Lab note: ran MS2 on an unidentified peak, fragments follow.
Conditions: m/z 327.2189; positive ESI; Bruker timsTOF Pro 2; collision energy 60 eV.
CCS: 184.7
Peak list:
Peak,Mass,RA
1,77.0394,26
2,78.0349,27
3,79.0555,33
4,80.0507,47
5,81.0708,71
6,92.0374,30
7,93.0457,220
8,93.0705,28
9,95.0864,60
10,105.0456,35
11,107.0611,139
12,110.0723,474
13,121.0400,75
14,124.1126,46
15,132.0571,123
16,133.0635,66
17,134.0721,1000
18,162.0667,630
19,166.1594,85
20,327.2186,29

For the [M+H]+ case the neutral comes to 327.2189 - 1.0073 = 326.2116 Da.
Taking C19H26N4O from the 19 candidates at 10 ppm (+2.9 ppm error, RDBE 9).
Fragments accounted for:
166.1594 C11H20N+, loss of C8H7N3O
162.0667 C8H8N3O+, loss of C11H19N
134.0721 C7H8N3+, loss of C12H19NO
133.0635 C9H9O+, loss of C10H18N4
132.0571 C7H6N3+, loss of C12H21NO
95.0864 C7H11+, loss of C12H16N4O
81.0708 C6H9+, loss of C13H18N4O
These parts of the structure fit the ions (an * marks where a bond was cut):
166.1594 *N1CCC(C)C2(CCCCC2)C1
162.0667 *C(=O)c1ccc2nnc(C)n2c1
134.0721 *c1ccc2nnc(C)n2c1
132.0571 *c1ccc2nnc(C)n2c1
Structure: Cc1nnc2ccc(C(=O)N3CCC(C)C4(CCCCC4)C3)cn12 (C19H26N4O).
